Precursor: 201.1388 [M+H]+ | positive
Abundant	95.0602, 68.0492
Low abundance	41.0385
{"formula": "C13H16N2", "precursor_ion": "C13H17N2+", "rdbe": "7", "smiles": "n1c[nH]c(C(C)c2cccc(C)c2C)c1", "instrument": "Orbitrap ID-X", "collision_energy": "NCE 60"}
